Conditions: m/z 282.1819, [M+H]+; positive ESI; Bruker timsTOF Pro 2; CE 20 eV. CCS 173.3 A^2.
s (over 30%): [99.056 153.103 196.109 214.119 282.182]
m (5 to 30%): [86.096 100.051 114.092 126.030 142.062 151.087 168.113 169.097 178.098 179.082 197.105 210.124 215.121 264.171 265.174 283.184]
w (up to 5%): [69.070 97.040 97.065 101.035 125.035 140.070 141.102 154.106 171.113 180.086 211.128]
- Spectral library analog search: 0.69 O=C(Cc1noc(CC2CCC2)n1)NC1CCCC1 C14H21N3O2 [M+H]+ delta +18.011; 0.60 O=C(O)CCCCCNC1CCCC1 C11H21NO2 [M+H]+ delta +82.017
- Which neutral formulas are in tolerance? C14H23N3O3 (+2.4 ppm), C13H28ClNO3 (-4.1 ppm), C14H26ClF2N (+8.7 ppm), C11H27N3O3S (-9.6 ppm); 11 CHNOPSFCl formulas within 10 ppm
- Assigned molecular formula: C14H23N3O3
- Assign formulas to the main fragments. 264.171 C14H22N3O2+, 214.119 C9H16N3O3+, 210.124 C10H16N3O2+, 196.109 C9H14N3O2+, 179.082 C9H11N2O2+, 153.103 C8H13N2O+, 100.051 C3H6N3O+, 99.056 C4H7N2O+
- Losses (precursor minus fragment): H2O (water) to 264.171
- Anyone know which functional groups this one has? amide; alcohol
- Inferred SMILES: C1CCCC1NC(=O)Cc1noc(CC(O)C(C)C)n1
